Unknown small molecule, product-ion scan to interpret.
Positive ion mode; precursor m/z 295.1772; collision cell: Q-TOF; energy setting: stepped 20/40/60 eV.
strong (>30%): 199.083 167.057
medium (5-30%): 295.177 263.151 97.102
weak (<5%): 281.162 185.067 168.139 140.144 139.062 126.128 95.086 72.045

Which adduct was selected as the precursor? [M+H]+. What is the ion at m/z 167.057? C6H7N4O2+. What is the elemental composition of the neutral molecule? C14H22N4O3. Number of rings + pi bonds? 6. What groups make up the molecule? ester; amide; methoxy. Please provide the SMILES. COC(=O)c1ncn(CC(=O)N(C)C2CCCCC2C)n1.
